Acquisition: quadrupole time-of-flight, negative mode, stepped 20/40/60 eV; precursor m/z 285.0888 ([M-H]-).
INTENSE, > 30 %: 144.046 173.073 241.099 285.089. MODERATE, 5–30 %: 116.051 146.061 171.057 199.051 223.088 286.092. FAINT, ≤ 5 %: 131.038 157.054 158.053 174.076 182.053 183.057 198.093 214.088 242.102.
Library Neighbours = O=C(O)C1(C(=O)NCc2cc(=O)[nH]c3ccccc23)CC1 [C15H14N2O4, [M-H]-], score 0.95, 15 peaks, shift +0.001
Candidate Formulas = C11H21F2O2PS (-2.5 ppm), C15H14N2O4 (+2.5 ppm), C13H16F2N2OS (+3.3 ppm), C12H18ClF3O2 (+4.7 ppm), C10H14F4N2O3 (+7.1 ppm); 39 CHNOPSFCl formulas within 10 ppm
Formula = C15H14N2O4
Fragments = 241.099 C14H13N2O2-; 223.088 C14H11N2O-; 199.051 C11H7N2O2-; 173.073 C10H9N2O-; 171.057 C10H7N2O-; 146.061 C9H8NO-; 144.046 C9H6NO-; 116.051 C8H6N-
Neutral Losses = CO2 (carbon dioxide) to 241.099
Groups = carboxylic acid, amide, benzene ring, pyridine
Smiles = O=C(O)C1CC1C(=O)NCc1cc(=O)[nH]c2ccccc12
